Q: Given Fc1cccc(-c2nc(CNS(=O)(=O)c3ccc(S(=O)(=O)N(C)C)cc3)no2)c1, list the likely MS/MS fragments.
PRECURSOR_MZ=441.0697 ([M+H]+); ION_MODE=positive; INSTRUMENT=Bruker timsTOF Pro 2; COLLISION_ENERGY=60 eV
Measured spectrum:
strong (>30%): 75.0229 [C6H3+] 77.0391 [C6H5+] 108.0812 123.0245 136.0762 184.0424 [C8H10NO2S+]
medium (5-30%): 74.0159 79.0551 91.0532 92.0164 [C2H6NOS+] 92.0491 95.0292 [C6H4F+] 105.0590 118.0653 121.0337 198.0488
